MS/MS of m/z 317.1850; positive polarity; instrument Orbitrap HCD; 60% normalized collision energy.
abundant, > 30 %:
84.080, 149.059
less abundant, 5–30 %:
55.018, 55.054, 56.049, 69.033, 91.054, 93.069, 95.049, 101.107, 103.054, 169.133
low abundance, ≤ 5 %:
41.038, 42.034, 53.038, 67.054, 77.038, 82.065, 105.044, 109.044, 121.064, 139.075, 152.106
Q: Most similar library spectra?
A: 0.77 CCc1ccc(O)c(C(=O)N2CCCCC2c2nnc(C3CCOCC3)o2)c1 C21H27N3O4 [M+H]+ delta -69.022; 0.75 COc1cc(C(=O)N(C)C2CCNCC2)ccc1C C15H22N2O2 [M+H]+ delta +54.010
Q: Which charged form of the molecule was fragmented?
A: [M+H]+
Q: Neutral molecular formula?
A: C18H24N2O3
Q: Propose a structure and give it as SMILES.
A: CCc1ccc(O)c(C(=O)N2CCC(NC(=O)C3CC3)CC2)c1
Q: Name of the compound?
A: N-[1-(5-ethyl-2-hydroxybenzoyl)piperidin-4-yl]cyclopropanecarboxamide
